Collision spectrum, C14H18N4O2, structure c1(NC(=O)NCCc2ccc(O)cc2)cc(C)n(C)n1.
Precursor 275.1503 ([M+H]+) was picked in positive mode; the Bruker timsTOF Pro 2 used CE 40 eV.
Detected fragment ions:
138.067(76); 121.065(100); 112.087(23); 110.072(9); 103.055(24);
97.064(4); 95.061(5); 93.070(19); 91.055(16); 77.039(17);
69.045(2)
CCS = 162.2
